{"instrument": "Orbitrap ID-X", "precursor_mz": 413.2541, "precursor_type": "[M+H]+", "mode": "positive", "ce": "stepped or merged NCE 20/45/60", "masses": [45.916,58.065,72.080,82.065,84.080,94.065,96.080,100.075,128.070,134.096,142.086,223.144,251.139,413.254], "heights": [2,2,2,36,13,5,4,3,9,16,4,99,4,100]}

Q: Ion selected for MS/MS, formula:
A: C23H33N4O3+
Q: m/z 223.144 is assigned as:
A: C12H19N2O2+
Q: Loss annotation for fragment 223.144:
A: C11H14N2O
Q: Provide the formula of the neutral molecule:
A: C23H32N4O3
Q: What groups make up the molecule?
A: amide, lactam, tertiary amine, aniline nitrogen, benzene ring, piperidine, piperazine
Q: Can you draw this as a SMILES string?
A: CN1CC2(CC3CCC(C2)N3CC(=O)N2CCN(c3ccccc3)CC2)OCC1=O
